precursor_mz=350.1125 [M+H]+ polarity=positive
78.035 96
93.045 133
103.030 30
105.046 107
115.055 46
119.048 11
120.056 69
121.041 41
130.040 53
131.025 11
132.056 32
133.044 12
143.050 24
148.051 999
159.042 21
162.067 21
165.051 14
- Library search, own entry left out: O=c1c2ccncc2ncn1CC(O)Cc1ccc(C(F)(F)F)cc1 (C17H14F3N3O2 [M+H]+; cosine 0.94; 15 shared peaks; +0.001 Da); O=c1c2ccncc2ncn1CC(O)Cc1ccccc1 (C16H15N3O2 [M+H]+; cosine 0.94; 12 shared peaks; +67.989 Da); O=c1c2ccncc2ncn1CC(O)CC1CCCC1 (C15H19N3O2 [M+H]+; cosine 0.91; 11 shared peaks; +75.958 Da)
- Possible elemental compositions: C14H15F4N3O3 (+0.8 ppm), C17H14F3N3O2 (+4.0 ppm), C10H11F4N9O (+8.5 ppm), C10H22Cl2FN5O3 (-9.0 ppm); 87 CHNOPSFCl formulas within 10 ppm
- So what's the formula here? C17H14F3N3O2
- Assign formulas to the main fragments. 130.040 C7H4N3+
- Precursor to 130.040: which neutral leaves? C10H11F3O2
- Candidate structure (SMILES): O=c1c2ccncc2ncn1CC(O)Cc1ccccc1C(F)(F)F
- Instrument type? Bruker timsTOF Pro 2
- Collision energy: 60 eV
- CCS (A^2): 177.5
